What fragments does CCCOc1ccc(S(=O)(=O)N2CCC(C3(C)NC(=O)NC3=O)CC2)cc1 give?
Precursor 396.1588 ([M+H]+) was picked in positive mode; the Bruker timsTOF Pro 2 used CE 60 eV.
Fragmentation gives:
77.040 = 12 / 79.055 = 13 / 81.034 = 18 / 82.066 = 27 / 91.055 = 34 / 93.034 = 100 / 105.071 = 8 / 107.050 = 6 / 109.029 = 99 / 111.045 = 3 / 115.055 = 9 / 121.041 = 8 / 135.081 = 18 / 156.997 = 16 / 163.088 = 5 / 189.070 = 2
